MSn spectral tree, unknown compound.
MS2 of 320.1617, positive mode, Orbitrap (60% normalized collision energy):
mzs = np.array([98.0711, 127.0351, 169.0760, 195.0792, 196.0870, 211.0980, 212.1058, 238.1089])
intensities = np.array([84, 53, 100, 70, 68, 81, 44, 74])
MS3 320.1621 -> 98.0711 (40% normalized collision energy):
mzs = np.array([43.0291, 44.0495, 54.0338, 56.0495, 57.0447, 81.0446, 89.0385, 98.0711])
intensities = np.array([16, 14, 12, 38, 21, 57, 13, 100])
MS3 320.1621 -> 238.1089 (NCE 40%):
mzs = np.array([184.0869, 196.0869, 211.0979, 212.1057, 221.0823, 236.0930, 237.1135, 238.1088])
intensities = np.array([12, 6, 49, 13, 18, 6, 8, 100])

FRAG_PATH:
C17H18N7+ -(C13H10N4)-> C4H8N3+
Question: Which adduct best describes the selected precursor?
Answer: [M+H]+
Question: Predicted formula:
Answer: C17H17N7
Question: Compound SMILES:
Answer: Cc1cc(N)n(-c2ncnc3c2cnn3-c2cccc(C)c2C)n1
